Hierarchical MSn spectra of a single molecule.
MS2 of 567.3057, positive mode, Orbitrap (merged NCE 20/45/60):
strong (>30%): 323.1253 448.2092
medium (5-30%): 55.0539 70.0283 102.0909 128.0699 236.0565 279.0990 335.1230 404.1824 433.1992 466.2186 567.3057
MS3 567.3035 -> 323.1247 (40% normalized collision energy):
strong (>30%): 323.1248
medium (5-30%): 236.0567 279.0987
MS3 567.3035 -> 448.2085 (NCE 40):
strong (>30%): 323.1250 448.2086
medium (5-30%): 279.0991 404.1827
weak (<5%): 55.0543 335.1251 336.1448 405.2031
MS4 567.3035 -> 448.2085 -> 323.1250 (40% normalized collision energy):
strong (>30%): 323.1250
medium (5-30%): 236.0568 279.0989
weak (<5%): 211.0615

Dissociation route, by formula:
C28H39N8O5+ -(C12H24N2O3)-> C16H15N6O2+
C28H39N8O5+ -(C5H13NO2)-> C23H26N7O3+ -(C7H11NO)-> C16H15N6O2+
adduct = [M+H]+
formula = C28H38N8O5
smiles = CC1CN(C(=O)Nc2ccc(-c3nc(N4CCOCC4)c4cnn(CCCCCCC(=O)NO)c4n3)cc2)CCO1
name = HDACs/mTOR Inhibitor 1
